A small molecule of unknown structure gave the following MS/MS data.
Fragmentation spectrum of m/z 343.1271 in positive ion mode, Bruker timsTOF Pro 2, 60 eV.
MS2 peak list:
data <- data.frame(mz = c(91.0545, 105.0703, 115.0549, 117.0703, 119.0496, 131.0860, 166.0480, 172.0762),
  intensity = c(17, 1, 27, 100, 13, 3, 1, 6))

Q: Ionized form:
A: [M+H]+
Q: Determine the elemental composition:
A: C16H17F3N2O3
Q: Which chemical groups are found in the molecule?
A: amide, alcohol, benzene ring, trifluoromethyl
Q: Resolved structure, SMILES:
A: Cc1ccc(-c2cnc(CCC(=O)NCC(O)C(F)(F)F)o2)cc1
